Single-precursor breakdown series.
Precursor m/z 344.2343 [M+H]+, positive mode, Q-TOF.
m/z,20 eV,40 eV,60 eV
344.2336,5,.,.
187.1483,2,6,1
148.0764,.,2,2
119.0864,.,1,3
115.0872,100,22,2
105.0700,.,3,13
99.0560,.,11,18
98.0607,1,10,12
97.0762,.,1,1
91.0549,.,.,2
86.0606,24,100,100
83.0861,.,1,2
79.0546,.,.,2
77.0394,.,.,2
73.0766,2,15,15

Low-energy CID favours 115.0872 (C5H11N2O+), whereas high-energy CID favours 86.0606 (C4H8NO+).
Fragments: 115.0872 C5H11N2O+, 105.0700 C8H9+, 99.0560 C4H7N2O+, 98.0607 C5H8NO+, 86.0606 C4H8NO+, 73.0766 C3H9N2+
Formula: C20H29N3O2
Smiles: O=C1CCN(C(=O)NCCc2ccc(C3CCCCC3)cc2)CCN1
